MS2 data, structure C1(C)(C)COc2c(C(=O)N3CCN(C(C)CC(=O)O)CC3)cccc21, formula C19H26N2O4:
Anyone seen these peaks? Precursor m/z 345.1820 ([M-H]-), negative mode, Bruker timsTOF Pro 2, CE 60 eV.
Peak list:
strong (>30%): 186.093 [C12H12NO-] 147.082 [C10H11O-]
medium (5-30%): 202.086 174.093 [C11H12NO-] 171.069 [C11H9NO-]
weak (<5%): 227.120 [C14H15N2O-] 200.113 170.062 [C11H8NO-] 132.059 [C9H8O-] 132.056 91.019 [C6H3O-]
Ion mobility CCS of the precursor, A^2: 184.7
